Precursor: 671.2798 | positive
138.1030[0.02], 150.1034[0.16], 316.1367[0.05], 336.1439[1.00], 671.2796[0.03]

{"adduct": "[2M+H]+", "neutral_mass": "335.1358", "formula": "C16H16F3N5", "precursor_ion": "C32H33F6N10+", "smiles": "n1nc2n(c1CNc1ccc(C(F)(F)F)c(C#N)c1)CCCCC2", "instrument": "Bruker timsTOF Pro 2", "collision_energy": "stepped 20/40/60 eV", "ccs": "236.1"}
